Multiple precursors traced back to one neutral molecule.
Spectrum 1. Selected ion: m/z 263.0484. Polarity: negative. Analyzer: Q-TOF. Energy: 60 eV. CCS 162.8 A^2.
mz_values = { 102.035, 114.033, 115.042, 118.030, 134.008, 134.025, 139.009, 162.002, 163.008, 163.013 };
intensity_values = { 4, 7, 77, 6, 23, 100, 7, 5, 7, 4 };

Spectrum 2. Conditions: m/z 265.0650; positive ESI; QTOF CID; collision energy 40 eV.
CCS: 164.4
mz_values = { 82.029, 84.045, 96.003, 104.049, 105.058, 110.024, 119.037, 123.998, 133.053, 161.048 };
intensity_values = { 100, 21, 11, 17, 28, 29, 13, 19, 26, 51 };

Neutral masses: 264.0557 from 263.0484 as [M-H]-; 264.0577 from 265.0650 as [M+H]+.
formula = C12H12N2O3S
fragments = from the [M+H]+ precursor, 123.998 C6H4OS+; 110.024 C5H4NO2+; 104.049 C7H6N+; 84.045 C4H6NO+; 82.029 C4H4NO+
smiles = N(C(=O)c1cc(C)no1)c1cccc(S(C)=O)c1
name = N-(3-methanesulfinylphenyl)-3-methyl-1,2-oxazole-5-carboxamide
